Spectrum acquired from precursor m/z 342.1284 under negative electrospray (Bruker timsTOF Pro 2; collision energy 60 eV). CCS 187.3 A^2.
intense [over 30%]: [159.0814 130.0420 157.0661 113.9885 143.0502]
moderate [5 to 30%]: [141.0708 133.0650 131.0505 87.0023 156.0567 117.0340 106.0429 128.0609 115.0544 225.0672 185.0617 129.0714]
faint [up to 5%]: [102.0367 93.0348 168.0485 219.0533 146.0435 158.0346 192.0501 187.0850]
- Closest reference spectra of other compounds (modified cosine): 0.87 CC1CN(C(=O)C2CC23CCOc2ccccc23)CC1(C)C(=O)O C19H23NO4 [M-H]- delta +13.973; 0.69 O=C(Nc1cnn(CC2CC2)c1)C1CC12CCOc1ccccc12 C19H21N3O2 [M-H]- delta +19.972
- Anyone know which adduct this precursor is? [M-H]-
- Molecular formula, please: C18H21N3O2S
- Elucidated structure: CC(C)c1nnc(CNC(=O)C2CC23CCOc2ccccc23)s1
